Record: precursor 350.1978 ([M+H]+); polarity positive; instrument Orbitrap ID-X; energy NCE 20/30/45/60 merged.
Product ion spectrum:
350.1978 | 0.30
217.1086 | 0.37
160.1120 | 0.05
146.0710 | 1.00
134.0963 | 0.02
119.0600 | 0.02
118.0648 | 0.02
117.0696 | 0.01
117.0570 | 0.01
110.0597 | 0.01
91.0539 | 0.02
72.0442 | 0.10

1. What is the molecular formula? C20H23N5O
2. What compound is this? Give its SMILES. Cc1cnc2c(cnn2CC(=O)NCCN2CCc3ccccc3C2)c1
